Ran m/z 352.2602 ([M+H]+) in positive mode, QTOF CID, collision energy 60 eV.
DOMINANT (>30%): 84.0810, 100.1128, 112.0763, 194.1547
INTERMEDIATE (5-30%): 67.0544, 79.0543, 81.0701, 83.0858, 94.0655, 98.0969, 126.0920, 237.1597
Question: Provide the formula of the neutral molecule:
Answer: C19H33N3O3
Question: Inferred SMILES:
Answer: O=C(NC1CCC(O)CC1)N1CCC(C(=O)N2CCCCCC2)CC1
Question: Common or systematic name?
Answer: 4-(azepane-1-carbonyl)-N-(4-hydroxycyclohexyl)piperidine-1-carboxamide
